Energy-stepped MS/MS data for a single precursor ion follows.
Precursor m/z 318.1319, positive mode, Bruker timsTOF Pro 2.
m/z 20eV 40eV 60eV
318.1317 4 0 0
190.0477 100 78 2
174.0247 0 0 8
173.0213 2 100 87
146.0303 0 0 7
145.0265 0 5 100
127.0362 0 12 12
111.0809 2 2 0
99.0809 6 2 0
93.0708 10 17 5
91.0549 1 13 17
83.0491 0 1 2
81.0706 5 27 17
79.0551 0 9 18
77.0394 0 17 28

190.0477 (C8H7F3NO+) is most intense at low collision energy but is overtaken by 145.0265 (C7H4F3+) at high collision energy.
{"adduct": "[M+H]+", "fragments": "190.0477 C8H7F3NO+, 173.0213 C8H4F3O+, 145.0265 C7H4F3+, 81.0706 C6H9+", "formula": "C15H18F3NO3", "smiles": "O=C(NC1(CCO)CCOCC1)c1ccc(F)c(C(F)F)c1", "name": "3-(difluoromethyl)-4-fluoro-N-[4-(2-hydroxyethyl)oxan-4-yl]benzamide"}
